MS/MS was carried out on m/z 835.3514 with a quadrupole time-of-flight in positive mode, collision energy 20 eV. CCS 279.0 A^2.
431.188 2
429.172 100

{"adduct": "[2M+Na]+", "formula": "C20H24F2N4O3"}
